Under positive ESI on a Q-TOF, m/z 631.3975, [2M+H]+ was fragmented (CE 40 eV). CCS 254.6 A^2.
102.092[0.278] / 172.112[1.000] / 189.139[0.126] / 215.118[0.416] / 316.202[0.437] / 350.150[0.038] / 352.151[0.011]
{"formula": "C18H25N3O2", "fragments": "316.202 C18H26N3O2+, 215.118 C13H15N2O+, 172.112 C12H14N+", "name": "3-[2-(1,6-dimethyl-1H-indol-3-yl)ethyl]-1-(oxan-4-yl)urea", "smiles": "N(CCc1cn(C)c2cc(C)ccc12)C(=O)NC1CCOCC1"}
